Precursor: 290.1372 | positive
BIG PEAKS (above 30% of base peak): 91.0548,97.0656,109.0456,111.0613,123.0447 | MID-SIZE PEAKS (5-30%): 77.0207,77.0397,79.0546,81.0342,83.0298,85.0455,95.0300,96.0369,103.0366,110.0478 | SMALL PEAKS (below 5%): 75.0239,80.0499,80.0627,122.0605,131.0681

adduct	[M+H]+
formula	C14H18F3NO2
rdbe	5
smiles	Cc1cc(C(=O)NC2CCCC(C(F)(F)F)C2)c(C)o1
instrument	Bruker timsTOF Pro 2
collision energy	60 eV
ccs	164.5
